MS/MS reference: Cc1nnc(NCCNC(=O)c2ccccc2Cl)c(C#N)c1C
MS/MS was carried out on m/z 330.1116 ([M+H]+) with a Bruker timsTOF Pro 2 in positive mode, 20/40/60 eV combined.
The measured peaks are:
MZ	intensity (%)	assignment
75.0240	3	C6H3+
111.0005	38	C6H4Cl+
138.9957	100	C7H4ClO+
149.0832	9
175.0986	29	C9H11N4+
182.0374	73	C9H9ClNO+
276.1259	2	C16H14N5+
312.1019	6	C16H15ClN5+
330.1119	63	C16H17ClN5O+
